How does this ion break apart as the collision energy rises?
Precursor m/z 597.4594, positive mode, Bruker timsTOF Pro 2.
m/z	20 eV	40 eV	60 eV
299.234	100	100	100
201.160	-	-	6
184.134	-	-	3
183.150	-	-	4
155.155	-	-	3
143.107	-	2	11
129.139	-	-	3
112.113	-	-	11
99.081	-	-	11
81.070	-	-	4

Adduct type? [2M+H]+. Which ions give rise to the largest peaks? 299.234 C16H31N2O3+, 143.107 C8H15O2+, 112.113 C7H14N+, 99.081 C6H11O+. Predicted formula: C16H30N2O3. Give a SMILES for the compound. O=C(C(C)OCC1CCCCO1)N1CCCC(C(C)N)C1.
